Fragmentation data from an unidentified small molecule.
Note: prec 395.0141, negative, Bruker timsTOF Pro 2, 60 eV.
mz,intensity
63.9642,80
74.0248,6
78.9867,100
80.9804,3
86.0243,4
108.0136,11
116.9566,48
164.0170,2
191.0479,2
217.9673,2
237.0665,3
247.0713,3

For [M-H]- the neutral molecule weighs 395.0141 + 1.0073 = 396.0214.
Elemental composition C13H17ClN2O6S2 (-0.7 ppm, RDBE 6), picked from 248 formulas within 10 ppm.
Identify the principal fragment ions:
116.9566 C4H2ClS-, loss of C9H14N2O6S
108.0136 C2H6NO2S-, loss of C11H10ClNO4S
86.0243 C3H4NO2-, loss of C10H12ClNO4S2
78.9867 CH3O2S-, loss of C12H13ClN2O4S
74.0248 C2H4NO2-, loss of C11H12ClNO4S2; glycinate
63.9642 O2S-, loss of C13H16ClN2O4S
Here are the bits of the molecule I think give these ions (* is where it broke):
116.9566 *c1ccc(Cl)s1
86.0243 *CN(*)CC(=O)O
78.9867 *S(C)(=O)=O
74.0248 *N(*)CC(=O)O
Our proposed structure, S(C)(=O)(=O)N(CC(=O)O)CC1CN(C(=O)c2ccc(Cl)s2)CCO1, matches the formula C13H17ClN2O6S2.
